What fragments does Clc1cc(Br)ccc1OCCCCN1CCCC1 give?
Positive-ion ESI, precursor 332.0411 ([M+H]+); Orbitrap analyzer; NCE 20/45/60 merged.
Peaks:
55.0540 = 12 C4H7+; 72.0805 = 2 C4H10N+; 84.0804 = 69 C5H10N+; 112.0070 = 9 C6H5Cl+; 126.1275 = 6 C8H16N+
140.0020 = 2 C7H5ClO+; 167.0256 = 3 C9H8ClO+; 182.0493 = 11 C10H11ClO+; 190.9255 = 2 C6H5BrCl+; 218.9208 = 15 C7H5BrClO+
260.9675 = 3 C10H11BrClO+; 332.0408 = 100 C14H20BrClNO+
